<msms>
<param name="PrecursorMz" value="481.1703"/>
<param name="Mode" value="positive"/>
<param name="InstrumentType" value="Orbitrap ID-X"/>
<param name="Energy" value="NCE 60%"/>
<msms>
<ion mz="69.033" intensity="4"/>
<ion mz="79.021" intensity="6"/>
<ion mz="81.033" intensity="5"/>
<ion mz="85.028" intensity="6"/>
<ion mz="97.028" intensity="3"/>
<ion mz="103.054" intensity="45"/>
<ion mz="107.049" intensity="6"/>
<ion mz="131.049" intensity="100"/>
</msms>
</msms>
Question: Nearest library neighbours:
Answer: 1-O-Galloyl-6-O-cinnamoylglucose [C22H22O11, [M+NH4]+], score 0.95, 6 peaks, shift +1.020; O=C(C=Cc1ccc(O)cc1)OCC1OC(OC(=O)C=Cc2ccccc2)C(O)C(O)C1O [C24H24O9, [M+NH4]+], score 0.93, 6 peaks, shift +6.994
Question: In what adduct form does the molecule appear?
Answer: [M+H]+
Question: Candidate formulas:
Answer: C23H28O11 (-0.3 ppm), C18H25FN10OS2 (-1.7 ppm), C18H37ClO8S2 (+2.5 ppm), C27H26ClF5 (-2.7 ppm), C13H29FN6O10S (-4.1 ppm); 164 CHNOPSFCl formulas within 5 ppm
Question: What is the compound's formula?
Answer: C23H28O11
Question: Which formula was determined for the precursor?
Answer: C23H29O11+
Question: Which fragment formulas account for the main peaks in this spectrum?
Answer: 131.049 C9H7O+, 107.049 C7H7O+, 103.054 C8H7+, 97.028 C5H5O2+, 85.028 C4H5O2+, 81.033 C5H5O+, 69.033 C4H5O+
Question: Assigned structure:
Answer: OC1C(O)C=C(C(=O)OC)CC1OC1OC(COC(=O)C=Cc2ccccc2)C(O)C(O)C1O
